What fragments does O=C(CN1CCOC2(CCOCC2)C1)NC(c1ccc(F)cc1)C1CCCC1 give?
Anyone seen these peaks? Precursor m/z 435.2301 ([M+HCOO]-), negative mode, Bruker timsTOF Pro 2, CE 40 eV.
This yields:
164.0505:2 234.1263:3 261.1404:6[C15H18FN2O-] 275.1583:2[C16H20FN2O-] 289.1721:58[C17H22FN2O-] 329.2016:3 341.2032:10[C21H26FN2O-] 359.2151:5[C21H28FN2O2-] 371.2137:4[C22H28FN2O2-] 389.2249:100[C22H30FN2O3-]
CCS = 204.3
